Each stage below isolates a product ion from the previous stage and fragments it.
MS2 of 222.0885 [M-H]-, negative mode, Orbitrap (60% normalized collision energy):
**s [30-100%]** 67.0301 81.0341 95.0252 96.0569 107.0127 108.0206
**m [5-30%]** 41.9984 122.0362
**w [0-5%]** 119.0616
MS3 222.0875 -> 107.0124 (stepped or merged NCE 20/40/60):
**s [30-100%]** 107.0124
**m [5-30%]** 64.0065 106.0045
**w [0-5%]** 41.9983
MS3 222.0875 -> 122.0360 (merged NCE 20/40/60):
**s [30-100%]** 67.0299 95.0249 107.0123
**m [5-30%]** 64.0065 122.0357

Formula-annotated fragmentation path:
C10H12N3O3- -(C6H11O2)-> C4HN3O-
C10H12N3O3- -(C5H8O2)-> C5H4N3O-
Molecular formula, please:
C10H13N3O3
Compound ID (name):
1-(1-methyl-1H-pyrazol-4-yl)-6-oxopiperidine-3-carboxylic acid
Give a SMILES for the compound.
n1cc(N2CC(C(=O)O)CCC2=O)cn1C
